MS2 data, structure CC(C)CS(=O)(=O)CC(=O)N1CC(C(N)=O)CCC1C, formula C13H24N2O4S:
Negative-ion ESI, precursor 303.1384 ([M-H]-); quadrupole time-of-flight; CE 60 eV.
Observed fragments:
63.9627: 0.22
78.9862: 0.30
103.9570: 1.00
141.1039: 0.45
161.0291: 0.04
CCS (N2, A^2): 172.9
